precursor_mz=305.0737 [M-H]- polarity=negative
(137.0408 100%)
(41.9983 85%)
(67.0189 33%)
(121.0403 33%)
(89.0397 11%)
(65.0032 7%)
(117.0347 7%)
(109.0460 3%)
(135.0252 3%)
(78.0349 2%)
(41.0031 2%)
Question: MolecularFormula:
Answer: C15H12F2N2O3
Question: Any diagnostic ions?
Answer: 41.9983 = cyanate
Question: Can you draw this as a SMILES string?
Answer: O=C(O)CC(NC(=O)c1ccncc1)c1ccc(F)cc1F
Question: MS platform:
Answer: Orbitrap ID-X, MSn scans merged into one pseudo-MS2
Question: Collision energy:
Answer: NCE 20/30/40/60 merged
